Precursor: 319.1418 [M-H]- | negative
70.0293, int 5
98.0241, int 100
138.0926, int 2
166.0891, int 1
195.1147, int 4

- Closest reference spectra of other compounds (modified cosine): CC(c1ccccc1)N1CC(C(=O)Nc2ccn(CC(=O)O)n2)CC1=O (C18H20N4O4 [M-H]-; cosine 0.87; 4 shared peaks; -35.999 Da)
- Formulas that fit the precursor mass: C15H20N4O4 (+1.9 ppm), C14H25ClN2O4 (-3.8 ppm), C17H27Cl2F (+5.3 ppm), C16H21FN4S (+6.2 ppm); 30 CHNOPSFCl formulas within 10 ppm
- Which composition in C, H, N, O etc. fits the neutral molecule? C15H20N4O4
- Product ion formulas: 195.1147 C10H15N2O2-; 98.0241 C4H4NO2-; 70.0293 C3H4NO-
- SMILES: O=C(O)Cn1ccc(NC(=O)C2CC(=O)N(C3CCCC3)C2)n1
- Instrument: Bruker timsTOF Pro 2
- Collision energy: 60 eV
- Collision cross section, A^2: 173.8
